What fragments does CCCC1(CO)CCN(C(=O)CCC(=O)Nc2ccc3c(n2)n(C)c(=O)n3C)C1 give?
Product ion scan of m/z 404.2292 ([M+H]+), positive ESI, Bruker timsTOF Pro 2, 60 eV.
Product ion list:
           MZ    norm. int.         label
      72.0458            13       C3H6NO+
      79.0551            10         C6H7+
      81.0712            38         C6H9+
      84.0455            26       C4H6NO+
      97.1021            15        C7H13+
      98.0967             9       C6H12N+
     100.0401            74      C4H6NO2+
     107.0863            19        C8H11+
     109.1019            97        C8H13+
     126.1287            78       C8H16N+
     127.1123            15       C8H15O+
     142.1238            25      C8H16NO+
     144.1391            35      C8H18NO+
     162.0673            80      C8H8N3O+
     170.1175             9     C9H16NO2+
     170.1545            15     C10H20NO+
     179.0952            15     C8H11N4O+
     198.1495           100    C11H20NO2+
     215.0935            52    C11H11N4O+
     226.1447            94    C12H20NO3+
